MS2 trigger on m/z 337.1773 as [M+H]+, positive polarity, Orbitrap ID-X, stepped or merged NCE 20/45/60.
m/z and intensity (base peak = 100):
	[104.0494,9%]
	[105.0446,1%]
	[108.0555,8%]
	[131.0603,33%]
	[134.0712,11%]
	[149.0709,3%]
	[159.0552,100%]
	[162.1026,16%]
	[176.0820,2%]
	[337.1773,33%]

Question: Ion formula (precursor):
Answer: C18H21N6O+
Question: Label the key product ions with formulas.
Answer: 162.1026 C9H12N3+, 159.0552 C9H7N2O+, 134.0712 C7H8N3+, 131.0603 C8H7N2+, 108.0555 C5H6N3+
Question: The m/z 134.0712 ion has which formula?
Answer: C7H8N3+
Question: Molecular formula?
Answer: C18H20N6O
Question: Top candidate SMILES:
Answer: Cc1cnc2cc(C(=O)NC3CCCN(c4ncccn4)C3)ccn12
